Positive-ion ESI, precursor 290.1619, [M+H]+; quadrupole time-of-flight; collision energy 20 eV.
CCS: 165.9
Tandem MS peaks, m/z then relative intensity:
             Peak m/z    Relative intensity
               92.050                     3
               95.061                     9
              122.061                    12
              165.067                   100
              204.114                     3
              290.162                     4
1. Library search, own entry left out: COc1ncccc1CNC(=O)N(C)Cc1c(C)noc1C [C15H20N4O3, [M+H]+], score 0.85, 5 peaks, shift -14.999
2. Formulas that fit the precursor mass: C14H19N5O2 (+2.6 ppm), C9H20ClN9 (+5.5 ppm), C13H23NO6 (+7.2 ppm); 13 CHNOPSFCl formulas within 10 ppm
3. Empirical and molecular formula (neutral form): C14H19N5O2
4. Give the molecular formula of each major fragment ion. 165.067 C8H9N2O2+, 122.061 C7H8NO+, 95.061 C5H7N2+
5. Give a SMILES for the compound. c1(CNC(=O)N(C)Cc2cnn(C)c2)cccnc1OC
